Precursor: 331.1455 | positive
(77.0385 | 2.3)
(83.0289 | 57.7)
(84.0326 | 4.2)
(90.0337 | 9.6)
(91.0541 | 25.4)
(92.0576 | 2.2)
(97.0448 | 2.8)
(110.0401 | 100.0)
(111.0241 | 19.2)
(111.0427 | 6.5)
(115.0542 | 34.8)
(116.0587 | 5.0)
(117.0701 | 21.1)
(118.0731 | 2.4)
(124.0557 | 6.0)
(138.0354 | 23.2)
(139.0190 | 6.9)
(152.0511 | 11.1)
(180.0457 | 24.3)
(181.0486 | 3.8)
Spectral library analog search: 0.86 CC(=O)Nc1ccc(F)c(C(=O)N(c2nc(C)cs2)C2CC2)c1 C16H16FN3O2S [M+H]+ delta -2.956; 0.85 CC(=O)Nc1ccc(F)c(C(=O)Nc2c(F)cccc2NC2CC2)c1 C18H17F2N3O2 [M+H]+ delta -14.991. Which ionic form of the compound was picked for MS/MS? [M+H]+. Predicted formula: C18H19FN2O3. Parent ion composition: C18H20FN2O3+. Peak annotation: 115.0542 C9H7+, 110.0401 C6H5FN+, 91.0541 C7H7+. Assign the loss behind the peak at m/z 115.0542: C9H13FN2O3. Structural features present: amide; alcohol; benzene ring; aryl fluoride. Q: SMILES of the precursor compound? CC(=O)Nc1ccc(F)c(C(=O)NCC(O)Cc2ccccc2)c1. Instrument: Bruker timsTOF Pro 2. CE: 60 eV. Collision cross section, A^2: 180.7.
